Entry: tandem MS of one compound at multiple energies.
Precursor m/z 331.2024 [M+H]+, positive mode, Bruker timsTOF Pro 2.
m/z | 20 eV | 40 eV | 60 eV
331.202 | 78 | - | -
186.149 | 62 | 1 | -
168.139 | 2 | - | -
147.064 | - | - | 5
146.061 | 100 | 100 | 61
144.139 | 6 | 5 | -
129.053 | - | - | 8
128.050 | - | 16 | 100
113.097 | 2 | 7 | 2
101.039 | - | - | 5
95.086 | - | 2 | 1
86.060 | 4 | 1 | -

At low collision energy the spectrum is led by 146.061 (C9H8NO+); at high energy, 128.050 (C9H6N+) takes over.
Q: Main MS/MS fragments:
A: 186.149 C10H20NO2+, 146.061 C9H8NO+, 128.050 C9H6N+
Q: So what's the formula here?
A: C19H26N2O3
Q: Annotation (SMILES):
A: CN(CCC1CCOCC1)C(=O)CC1CC(=O)Nc2ccccc21
